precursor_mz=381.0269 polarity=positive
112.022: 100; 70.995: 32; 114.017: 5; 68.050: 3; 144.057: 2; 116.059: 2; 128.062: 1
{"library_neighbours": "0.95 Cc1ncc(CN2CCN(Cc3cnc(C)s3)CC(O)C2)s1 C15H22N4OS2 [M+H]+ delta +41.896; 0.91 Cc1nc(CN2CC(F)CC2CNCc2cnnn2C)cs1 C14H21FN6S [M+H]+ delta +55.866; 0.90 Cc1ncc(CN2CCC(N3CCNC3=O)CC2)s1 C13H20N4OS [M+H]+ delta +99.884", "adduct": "[M+H]+", "neutral_mass": "380.0194", "formula": "C16H17BrN2O2S", "fragments": "112.022 C5H6NS+", "smiles": "Cc1ncc(CN2CC(C(=O)O)C(c3ccc(Br)cc3)C2)s1", "name": "(3S,4R)-4-(4-bromophenyl)-1-[(2-methyl-1,3-thiazol-5-yl)methyl]pyrrolidine-3-carboxylic acid", "instrument": "Bruker timsTOF Pro 2", "collision_energy": "60 eV", "ccs": "182.9"}
